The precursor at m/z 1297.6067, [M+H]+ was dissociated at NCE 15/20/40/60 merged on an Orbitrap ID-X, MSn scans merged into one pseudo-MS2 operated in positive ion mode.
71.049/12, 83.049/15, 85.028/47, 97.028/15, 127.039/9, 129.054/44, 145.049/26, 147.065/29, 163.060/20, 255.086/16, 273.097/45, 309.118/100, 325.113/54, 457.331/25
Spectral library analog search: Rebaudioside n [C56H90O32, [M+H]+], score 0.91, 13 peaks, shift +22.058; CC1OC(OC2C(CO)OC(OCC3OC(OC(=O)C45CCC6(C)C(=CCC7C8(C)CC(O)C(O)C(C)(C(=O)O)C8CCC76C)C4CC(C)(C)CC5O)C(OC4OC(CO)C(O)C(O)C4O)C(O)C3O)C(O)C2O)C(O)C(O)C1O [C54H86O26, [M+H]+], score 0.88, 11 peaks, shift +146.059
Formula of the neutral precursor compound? C60H96O30
Assign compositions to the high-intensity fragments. 325.113 C12H21O10+; 309.118 C12H21O9+; 273.097 C12H17O7+; 129.054 C6H9O3+; 85.028 C4H5O2+
Proposed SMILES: CC1OC(OC2C(CO)OC(OCC3OC(OC(=O)C45CCC(C)(C)CC4C4=CCC6C7(C)CC(O)C(OC8OC(CO)C(O)C(O)C8O)C(C)(C(=O)O)C7CCC6(C)C4(C)CC5)C(OC4OC(CO)C(O)C(O)C4O)C(O)C3O)C(O)C2O)C(O)C(O)C1O
